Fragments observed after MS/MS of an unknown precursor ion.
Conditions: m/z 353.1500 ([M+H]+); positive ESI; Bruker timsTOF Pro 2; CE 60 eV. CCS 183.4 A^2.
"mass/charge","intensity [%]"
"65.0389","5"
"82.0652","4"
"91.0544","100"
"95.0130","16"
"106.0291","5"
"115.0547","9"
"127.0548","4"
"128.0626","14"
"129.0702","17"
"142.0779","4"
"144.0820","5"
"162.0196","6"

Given [M+H]+, one obtains M = 353.1500 - 1.0073 = 352.1427 Da.
The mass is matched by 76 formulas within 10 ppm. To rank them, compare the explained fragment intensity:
C13H20N8O2S -0.8 ppm, 100%
C20H20N2O4 +1.2 ppm, 100%
C17H21FN2O5 -2.1 ppm, 100%
C15H21ClN6O2 +3.6 ppm, 100%
Rather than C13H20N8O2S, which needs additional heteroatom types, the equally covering C20H20N2O4 is selected (+1.2 ppm, RDBE 12).
Working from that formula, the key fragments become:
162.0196 C8H4NO3+, loss of C12H17NO
144.0820 C10H10N+, loss of C10H11NO4
129.0702 C10H9+, loss of C10H12N2O4
128.0626 C10H8+, loss of C10H13N2O4
115.0547 C9H7+, loss of C11H14N2O4
106.0291 C6H4NO+, loss of C14H17NO3
91.0544 C7H7+, loss of C13H14N2O4
Bond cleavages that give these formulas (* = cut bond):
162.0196 *C(=O)c1cc(-c2ccco2)on1
Taken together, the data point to O=C(c1cc(-c2ccco2)on1)N1CCCC(CO)(c2ccccc2)C1 (C20H20N2O4).
